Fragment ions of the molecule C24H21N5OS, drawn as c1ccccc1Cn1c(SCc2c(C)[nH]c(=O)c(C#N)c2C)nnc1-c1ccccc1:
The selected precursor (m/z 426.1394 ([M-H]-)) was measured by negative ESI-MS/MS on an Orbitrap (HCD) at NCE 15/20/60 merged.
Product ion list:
# dominant [> 30 %]
266.0745, 175.0194
# intermediate [5–30 %]
147.0135, 57.9750
# minor [≤ 5 %]
234.1017
